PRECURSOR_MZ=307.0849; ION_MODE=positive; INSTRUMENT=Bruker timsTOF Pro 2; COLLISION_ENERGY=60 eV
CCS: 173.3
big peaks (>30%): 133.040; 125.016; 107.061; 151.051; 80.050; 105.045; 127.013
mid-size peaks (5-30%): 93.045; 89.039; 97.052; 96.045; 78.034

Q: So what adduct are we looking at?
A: [M+H]+
Q: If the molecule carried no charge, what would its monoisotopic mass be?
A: 306.0771
Q: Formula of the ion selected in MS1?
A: C15H16ClN2O3+
Q: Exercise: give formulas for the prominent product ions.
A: 133.040 C7H5N2O+; 125.016 C7H6Cl+; 107.061 C6H7N2+
Q: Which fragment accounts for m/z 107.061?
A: C6H7N2+
Q: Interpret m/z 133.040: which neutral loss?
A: C8H11ClO2
Q: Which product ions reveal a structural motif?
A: 125.016 = chlorobenzyl
Q: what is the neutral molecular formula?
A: C15H15ClN2O3
Q: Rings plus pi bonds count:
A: 9
Q: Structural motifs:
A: amide, methoxy, benzene ring, pyridine, aryl chloride
Q: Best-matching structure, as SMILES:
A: COc1cccc(Cl)c1CC(=O)Nc1c[nH]c(=O)c(C)c1
